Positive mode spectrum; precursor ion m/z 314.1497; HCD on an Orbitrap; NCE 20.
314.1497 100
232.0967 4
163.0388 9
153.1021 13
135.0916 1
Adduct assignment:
[M+H]+
Possible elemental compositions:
C17H19N3O3 (-0.7 ppm), C11H25Cl2N5O (-3.8 ppm), C17H22ClF2N (+4.9 ppm); 18 CHNOPSFCl formulas within 5 ppm
MolecularFormula:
C17H19N3O3
What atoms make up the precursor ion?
C17H20N3O3+
Precursor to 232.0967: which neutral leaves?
C4H6N2
Which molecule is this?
1-{[1-(2,3-dihydro-1,4-benzodioxine-5-carbonyl)azetidin-3-yl]methyl}-4-methyl-1H-pyrazole
Structural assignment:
Cc1cnn(CC2CN(C(=O)c3cccc4c3OCCO4)C2)c1
